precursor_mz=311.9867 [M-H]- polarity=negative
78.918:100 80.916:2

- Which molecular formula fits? C12H12BrNO4
- What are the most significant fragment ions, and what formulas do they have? 78.918 Br-
- What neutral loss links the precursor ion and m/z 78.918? C12H11NO4
- Substructure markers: 78.918 = bromide
- Resolved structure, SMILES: COc1ccc(Br)c(C(=O)NC2(C(=O)O)CC2)c1
- Which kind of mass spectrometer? Bruker timsTOF Pro 2
- Energy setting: 40 eV
- CCS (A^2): 159.5
